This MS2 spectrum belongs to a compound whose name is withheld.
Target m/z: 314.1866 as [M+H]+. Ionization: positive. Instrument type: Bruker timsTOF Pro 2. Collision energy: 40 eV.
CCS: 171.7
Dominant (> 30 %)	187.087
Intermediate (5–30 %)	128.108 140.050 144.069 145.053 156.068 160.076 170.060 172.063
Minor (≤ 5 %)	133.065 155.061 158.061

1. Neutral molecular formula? C18H23N3O2
2. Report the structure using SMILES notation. COc1ccc(-c2n[nH]cc2CN2CCOC(C3CC3)C2)cc1
3. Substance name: 2-cyclopropyl-4-{[3-(4-methoxyphenyl)-1H-pyrazol-4-yl]methyl}morpholine
